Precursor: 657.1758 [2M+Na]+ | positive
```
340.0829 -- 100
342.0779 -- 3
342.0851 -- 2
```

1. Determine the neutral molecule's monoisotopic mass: 317.0931
2. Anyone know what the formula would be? C16H16ClN3O2
3. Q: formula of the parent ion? C32H32Cl2N6NaO4+
4. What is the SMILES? c12cc(Cl)ccc1ccc(C(=O)NCC1CCCC(=O)N1)n2
5. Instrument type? Bruker timsTOF Pro 2
6. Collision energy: 40 eV
7. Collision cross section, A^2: 248.3
